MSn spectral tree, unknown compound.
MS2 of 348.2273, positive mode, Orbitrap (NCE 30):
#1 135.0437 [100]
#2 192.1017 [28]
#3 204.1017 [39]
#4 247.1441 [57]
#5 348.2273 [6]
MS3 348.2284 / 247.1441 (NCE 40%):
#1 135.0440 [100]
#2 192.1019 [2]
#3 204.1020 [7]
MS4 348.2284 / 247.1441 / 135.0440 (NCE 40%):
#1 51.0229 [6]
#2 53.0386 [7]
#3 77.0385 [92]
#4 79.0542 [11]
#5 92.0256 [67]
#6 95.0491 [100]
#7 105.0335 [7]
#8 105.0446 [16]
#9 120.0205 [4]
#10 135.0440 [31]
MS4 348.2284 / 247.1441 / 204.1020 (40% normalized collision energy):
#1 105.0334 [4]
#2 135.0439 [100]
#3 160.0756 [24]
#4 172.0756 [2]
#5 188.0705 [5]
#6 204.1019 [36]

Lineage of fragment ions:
C19H30N3O3+, minus C5H11NO gives C14H19N2O2+, minus C6H12N2 gives C8H7O2+
C19H30N3O3+, minus C5H11NO gives C14H19N2O2+, minus C2H5N gives C12H14NO2+
adduct: [M+H]+
formula: C19H29N3O3
smiles: CCN(CC)C(=O)CN1CCCN(C(=O)c2ccccc2OC)CC1
